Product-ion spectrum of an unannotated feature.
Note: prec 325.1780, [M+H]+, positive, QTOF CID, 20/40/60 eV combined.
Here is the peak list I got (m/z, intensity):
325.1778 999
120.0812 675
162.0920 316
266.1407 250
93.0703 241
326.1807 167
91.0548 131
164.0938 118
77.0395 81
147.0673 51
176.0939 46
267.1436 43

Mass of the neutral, [M+H]+ basis: 325.1780 - 1.0073 = 324.1707 Da
Mass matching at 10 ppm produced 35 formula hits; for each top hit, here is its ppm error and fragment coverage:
C14H21FN6O2 -0.9 ppm, 78%
C17H20N6O +2.7 ppm, 86%
C16H24N2O5 +6.8 ppm, 76%
C14H24N6OS -7.7 ppm, 74%
Highest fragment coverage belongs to C17H20N6O, which deviates by +2.7 ppm and has RDBE 11.
So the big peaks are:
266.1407 C15H16N5+, loss of C2H5NO
164.0938 C7H10N5+, loss of C10H11NO
162.0920 C10H12NO+, loss of C7H9N5
120.0812 C8H10N+, loss of C9H11N5O
93.0703 C7H9+, loss of C10H12N6O
91.0548 C7H7+, loss of C10H14N6O; benzyl/tropylium
77.0395 C6H5+, loss of C11H16N6O; phenyl
Explained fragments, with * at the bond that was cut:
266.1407 *Cc1ccc(CNc2ncnc3c2ncn3CC)cc1
164.0938 *Nc1ncnc2c1ncn2CC
162.0920 *Cc1ccc(CNC(C)=O)cc1
77.0395 *c1ccc(*)cc1
Everything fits N-[(4-{[(9-ethyl-9H-purin-6-yl)amino]methyl}phenyl)methyl]acetamide, C17H20N6O, SMILES CCn1cnc2c(NCc3ccc(CNC(C)=O)cc3)ncnc21.
